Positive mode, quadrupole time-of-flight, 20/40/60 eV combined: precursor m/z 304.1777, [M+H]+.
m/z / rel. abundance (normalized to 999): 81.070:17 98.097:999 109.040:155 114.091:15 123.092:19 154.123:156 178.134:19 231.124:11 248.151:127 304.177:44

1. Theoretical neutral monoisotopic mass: 303.1695
2. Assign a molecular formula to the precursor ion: C15H22N5O2+
3. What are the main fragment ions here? 248.151 C12H18N5O+, 154.123 C9H16NO+, 109.040 C5H5N2O+, 98.097 C6H12N+
4. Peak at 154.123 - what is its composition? C9H16NO+
5. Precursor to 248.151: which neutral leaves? C3H4O
6. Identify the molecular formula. C15H21N5O2
7. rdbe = 8
8. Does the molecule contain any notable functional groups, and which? amide, pyrazole
9. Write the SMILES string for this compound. CCC(=O)N1CCCCCC1c1noc(-c2cnn(C)c2)n1
